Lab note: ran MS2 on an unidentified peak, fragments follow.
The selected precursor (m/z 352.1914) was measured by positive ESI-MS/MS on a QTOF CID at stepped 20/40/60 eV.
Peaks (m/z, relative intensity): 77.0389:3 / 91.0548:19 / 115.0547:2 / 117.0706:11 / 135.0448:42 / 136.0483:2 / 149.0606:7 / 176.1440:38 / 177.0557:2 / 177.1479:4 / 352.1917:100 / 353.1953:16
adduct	[M+H]+
neutral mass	351.1834
precursor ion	C22H26NO3+
diagnostic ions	91.0548 = benzyl/tropylium; 77.0389 = phenyl
formula	C22H25NO3
groups	amide; benzene ring; pyrrolidine
smiles	O=C(CCc1cccc2c1OCO2)N1CCCC1CCc1ccccc1
